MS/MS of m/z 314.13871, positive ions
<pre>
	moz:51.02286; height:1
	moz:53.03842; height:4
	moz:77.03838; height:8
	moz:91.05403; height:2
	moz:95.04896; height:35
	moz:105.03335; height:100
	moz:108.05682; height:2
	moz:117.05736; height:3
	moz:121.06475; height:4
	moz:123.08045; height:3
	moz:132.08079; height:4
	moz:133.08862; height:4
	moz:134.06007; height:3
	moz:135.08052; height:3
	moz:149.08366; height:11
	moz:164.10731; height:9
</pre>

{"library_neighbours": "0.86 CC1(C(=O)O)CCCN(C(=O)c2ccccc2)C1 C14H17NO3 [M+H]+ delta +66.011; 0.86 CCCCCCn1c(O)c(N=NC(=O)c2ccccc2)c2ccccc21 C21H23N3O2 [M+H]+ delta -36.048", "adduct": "[M+H]+", "candidate_formulas": "C18H19NO4 (+0.1 ppm), C13H20ClN5O2 (+2.8 ppm), C12H25Cl2N3O2 (-3.0 ppm), C13H19F4NO3 (+4.2 ppm); 19 CHNOPSFCl formulas within 5 ppm", "formula": "C18H19NO4", "diagnostic_ions": "105.03335 = benzoyl; 77.03838 = phenyl", "smiles": "COc1ccccc1CC(C(=O)O)N(C)C(=O)c1ccccc1", "instrument": "Orbitrap ID-X", "collision_energy": "60% (normalized)"}
